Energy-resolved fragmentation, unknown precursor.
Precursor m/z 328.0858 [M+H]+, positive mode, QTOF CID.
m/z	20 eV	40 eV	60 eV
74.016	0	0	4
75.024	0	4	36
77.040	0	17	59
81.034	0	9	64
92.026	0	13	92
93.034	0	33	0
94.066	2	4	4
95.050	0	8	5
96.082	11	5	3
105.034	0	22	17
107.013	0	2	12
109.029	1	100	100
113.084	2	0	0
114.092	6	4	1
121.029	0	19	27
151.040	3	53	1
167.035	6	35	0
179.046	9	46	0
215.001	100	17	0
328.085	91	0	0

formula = C14H17NO6S
smiles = O=C(O)COc1ccc(S(=O)(=O)N2CCC23CCOC3)cc1
name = 2-(4-{6-oxa-1-azaspiro[3.4]octane-1-sulfonyl}phenoxy)acetic acid
